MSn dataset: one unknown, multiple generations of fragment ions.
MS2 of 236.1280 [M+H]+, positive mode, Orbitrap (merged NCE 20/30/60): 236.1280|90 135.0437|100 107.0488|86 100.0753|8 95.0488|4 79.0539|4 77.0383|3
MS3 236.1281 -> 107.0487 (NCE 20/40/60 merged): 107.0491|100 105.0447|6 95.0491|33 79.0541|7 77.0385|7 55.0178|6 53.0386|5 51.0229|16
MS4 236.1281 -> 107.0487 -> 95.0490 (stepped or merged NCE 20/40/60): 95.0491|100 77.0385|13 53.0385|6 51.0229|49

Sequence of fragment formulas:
C13H18NO3+ -(C6H11NO2)-> C7H7O+ -(C)-> C6H7O+
Formula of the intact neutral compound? C13H17NO3
Q: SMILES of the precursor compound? CC1CN(Cc2ccc(C(=O)O)cc2)CCO1
